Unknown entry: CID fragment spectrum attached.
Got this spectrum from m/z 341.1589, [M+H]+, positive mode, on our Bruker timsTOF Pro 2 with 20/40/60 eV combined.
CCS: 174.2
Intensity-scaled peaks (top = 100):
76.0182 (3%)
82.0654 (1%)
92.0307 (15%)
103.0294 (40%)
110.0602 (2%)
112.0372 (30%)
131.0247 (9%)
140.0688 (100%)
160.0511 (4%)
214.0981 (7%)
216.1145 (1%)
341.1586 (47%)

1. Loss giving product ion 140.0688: C11H11N3O
2. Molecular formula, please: C16H19F3N4O
3. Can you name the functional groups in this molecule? amide, tertiary amine, nitrile, pyridine, pyrrolidine, trifluoromethyl
4. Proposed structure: CCN(CC1CCN(C(=O)c2ccc(C#N)cn2)C1)CC(F)(F)F
